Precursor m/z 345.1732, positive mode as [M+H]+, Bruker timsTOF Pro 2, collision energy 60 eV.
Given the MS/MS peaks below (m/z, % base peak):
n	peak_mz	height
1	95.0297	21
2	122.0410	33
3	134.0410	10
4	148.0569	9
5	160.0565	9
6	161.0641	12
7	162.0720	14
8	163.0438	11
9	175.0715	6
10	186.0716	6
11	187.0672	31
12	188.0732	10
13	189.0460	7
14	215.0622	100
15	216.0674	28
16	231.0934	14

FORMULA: C18H21FN4O2
SMILES: CC(C)c1c(C(=O)N2CCC(C(N)=O)C2)cnn1-c1ccc(F)cc1
